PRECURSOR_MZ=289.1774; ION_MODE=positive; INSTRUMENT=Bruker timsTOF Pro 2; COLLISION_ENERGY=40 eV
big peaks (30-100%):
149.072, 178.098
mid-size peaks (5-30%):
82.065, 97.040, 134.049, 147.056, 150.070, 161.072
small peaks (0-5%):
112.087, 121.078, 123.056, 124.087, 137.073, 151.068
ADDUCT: [M+H]+
FORMULA: C14H20N6O
SMILES: CCn1c(C)nnc1CN1CCCC1c1ccc(O)nn1
